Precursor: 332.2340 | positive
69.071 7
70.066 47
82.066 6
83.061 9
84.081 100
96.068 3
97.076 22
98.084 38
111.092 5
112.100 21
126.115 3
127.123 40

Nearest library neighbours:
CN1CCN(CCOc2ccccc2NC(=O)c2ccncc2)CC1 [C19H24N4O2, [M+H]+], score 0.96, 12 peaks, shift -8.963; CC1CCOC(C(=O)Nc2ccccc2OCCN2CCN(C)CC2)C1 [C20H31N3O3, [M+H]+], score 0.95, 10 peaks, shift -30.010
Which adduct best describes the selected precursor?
[M+H]+
Based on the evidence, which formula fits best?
C19H29N3O2
What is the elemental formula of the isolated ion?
C19H30N3O2+
Tentative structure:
CN1CCN(CCOc2ccccc2NC(=O)C2CCCC2)CC1
Instrument:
Bruker timsTOF Pro 2
Energy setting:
60 eV
CCS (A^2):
178.0
